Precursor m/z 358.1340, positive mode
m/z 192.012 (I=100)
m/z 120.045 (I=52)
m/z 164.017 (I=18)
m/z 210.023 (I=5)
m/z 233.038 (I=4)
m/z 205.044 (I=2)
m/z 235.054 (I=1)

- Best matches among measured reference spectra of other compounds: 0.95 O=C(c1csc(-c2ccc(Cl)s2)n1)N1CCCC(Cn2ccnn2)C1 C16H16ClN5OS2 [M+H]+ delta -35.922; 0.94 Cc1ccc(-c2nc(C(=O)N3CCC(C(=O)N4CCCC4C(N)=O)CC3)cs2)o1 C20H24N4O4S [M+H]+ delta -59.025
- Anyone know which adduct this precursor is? [M+H]+
- Neutral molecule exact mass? 357.1259
- Candidate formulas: C12H22F2N3O5P (+0.6 ppm), C17H16F5N3 (+0.8 ppm), C17H19N5O2S (+2.2 ppm), C16H24Cl2F3N (+8.2 ppm), C11H24N3O8P (-9.5 ppm); 77 CHNOPSFCl formulas within 10 ppm
- Molecular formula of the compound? C17H19N5O2S
- Precursor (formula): C17H20N5O2S+
- Assign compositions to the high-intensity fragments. 233.038 C11H9N2O2S+; 192.012 C9H6NO2S+; 164.017 C8H6NOS+
- Output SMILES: Cc1ccc(-c2nc(C(=O)N3CCCC(Cn4ccnn4)C3)cs2)o1
- Instrument: Bruker timsTOF Pro 2
- Collision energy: 40 eV
- Collision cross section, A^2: 180.5
